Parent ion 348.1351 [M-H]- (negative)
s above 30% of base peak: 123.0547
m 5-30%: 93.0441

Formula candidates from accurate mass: C20H19N3O3 (-0.8 ppm), C13H19N9OS (-2.7 ppm), C15H22F3N3OS (-3.4 ppm), C13H24FN5OS2 (+5.0 ppm), C14H25FN3O2PS (+9.9 ppm); 64 CHNOPSFCl formulas within 10 ppm
Composition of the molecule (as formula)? C20H19N3O3
What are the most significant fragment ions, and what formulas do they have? 123.0547 C6H7N2O-, 93.0441 C5H5N2-
Annotation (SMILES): Cc1n[nH]c(=O)c(C(=O)NCc2ccccc2Oc2ccccc2)c1C
Substance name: 5,6-dimethyl-3-oxo-N-[(2-phenoxyphenyl)methyl]-2,3-dihydropyridazine-4-carboxamide
MS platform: Bruker timsTOF Pro 2
Collision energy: 60 eV
CCS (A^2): 188.7
